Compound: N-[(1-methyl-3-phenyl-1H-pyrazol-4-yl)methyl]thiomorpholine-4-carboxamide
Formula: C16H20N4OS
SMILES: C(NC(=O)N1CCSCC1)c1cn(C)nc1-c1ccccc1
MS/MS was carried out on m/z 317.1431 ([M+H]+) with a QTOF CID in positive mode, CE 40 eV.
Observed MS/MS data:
mz,intensity,formula
103.055,34,
115.055,34,
127.055,37,
130.033,83,C5H8NOS+
130.066,197,
144.081,83,
145.065,41,
154.066,68,C11H8N+
156.069,39,C10H8N2+
159.092,251,C10H11N2+
171.092,999,C11H11N2+
214.098,351,C12H12N3O+
CCS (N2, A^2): 179.8
